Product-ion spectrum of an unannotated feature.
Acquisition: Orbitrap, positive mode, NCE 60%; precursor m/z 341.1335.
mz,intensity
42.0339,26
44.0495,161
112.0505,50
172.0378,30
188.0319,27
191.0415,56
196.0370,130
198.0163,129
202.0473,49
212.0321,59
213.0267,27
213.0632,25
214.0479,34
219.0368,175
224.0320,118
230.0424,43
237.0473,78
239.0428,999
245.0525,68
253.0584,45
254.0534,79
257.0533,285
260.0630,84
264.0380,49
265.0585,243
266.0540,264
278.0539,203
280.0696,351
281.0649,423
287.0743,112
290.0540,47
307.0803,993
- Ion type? [M+H]+
- Which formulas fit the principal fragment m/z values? 307.0803 C14H10F3N4O+; 287.0743 C14H9F2N4O+; 281.0649 C12H8F3N4O+; 280.0696 C13H9F3N3O+; 278.0539 C13H7F3N3O+; 266.0540 C12H7F3N3O+; 264.0380 C12H5F3N3O+; 44.0495 C2H6N+
- Label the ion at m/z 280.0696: C13H9F3N3O+
- So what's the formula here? C14H15F3N6O
- Rings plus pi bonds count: 9
- Propose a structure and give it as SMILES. NCCNc1ncc(C(N)=O)c(Nc2cccc(C(F)(F)F)c2)n1
- What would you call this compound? Syk Inhibitor II
